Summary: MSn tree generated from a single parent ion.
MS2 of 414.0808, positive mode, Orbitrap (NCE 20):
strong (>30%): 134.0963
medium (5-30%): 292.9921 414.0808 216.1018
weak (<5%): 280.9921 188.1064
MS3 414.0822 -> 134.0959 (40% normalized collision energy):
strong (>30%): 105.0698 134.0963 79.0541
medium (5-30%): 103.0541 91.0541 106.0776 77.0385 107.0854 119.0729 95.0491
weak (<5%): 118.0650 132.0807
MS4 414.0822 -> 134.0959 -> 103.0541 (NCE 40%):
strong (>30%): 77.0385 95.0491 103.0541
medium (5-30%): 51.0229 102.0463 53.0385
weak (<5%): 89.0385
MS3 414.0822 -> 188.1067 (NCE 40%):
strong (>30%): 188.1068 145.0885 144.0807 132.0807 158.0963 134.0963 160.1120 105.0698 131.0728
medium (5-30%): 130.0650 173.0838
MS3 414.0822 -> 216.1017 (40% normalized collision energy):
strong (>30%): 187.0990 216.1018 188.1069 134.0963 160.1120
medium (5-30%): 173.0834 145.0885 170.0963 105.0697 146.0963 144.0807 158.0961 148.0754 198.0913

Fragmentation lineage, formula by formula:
C20H21BrN3O2+ -(C11H9BrN2O2)-> C9H12N+ -(CH5N)-> C8H7+
C20H21BrN3O2+ -(C8H7BrN2O)-> C12H14NO+
C20H21BrN3O2+ -(C7H7BrN2)-> C13H14NO2+
{"adduct": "[M+H]+", "formula": "C20H20BrN3O2", "smiles": "Cc1ccc(N2CC(C(=O)NN=Cc3ccc(Br)cc3)CC2=O)c(C)c1"}
